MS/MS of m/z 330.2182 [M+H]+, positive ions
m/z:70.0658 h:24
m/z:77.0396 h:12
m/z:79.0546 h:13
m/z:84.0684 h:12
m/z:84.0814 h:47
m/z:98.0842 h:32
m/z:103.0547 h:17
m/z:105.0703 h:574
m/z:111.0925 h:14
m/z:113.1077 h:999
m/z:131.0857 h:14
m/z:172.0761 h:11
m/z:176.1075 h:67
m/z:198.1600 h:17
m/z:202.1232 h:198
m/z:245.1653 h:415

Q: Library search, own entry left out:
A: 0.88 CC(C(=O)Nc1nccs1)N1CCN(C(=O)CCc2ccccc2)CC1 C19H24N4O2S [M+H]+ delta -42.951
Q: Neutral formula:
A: C19H27N3O2
Q: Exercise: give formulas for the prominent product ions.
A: 245.1653 C15H21N2O+; 202.1232 C13H16NO+; 176.1075 C11H14NO+; 113.1077 C6H13N2+; 105.0703 C8H9+; 98.0842 C5H10N2+; 84.0814 C5H10N+
Q: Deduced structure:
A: C=CCNC(=O)C(C)N1CCN(C(=O)Cc2ccccc2C)CC1
Q: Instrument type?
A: Bruker timsTOF Pro 2
Q: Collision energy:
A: 40 eV
Q: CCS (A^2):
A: 180.5
